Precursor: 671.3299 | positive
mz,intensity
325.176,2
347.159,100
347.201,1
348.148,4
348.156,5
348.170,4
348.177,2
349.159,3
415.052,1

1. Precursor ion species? [2M+Na]+
2. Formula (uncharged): C17H20N6O
3. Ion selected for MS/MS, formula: C34H40N12NaO2+
4. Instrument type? Bruker timsTOF Pro 2
5. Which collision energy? stepped 20/40/60 eV
6. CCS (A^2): 262.4
